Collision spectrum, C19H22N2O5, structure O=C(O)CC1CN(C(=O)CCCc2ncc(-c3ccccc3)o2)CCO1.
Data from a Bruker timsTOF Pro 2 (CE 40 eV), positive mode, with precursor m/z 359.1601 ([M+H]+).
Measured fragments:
intense (> 30 %): 214.087 105.034 186.092. moderate (5–30 %): 158.097 129.070. faint (≤ 5 %): 77.039 128.070 158.061.
Ion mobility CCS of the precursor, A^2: 190.5
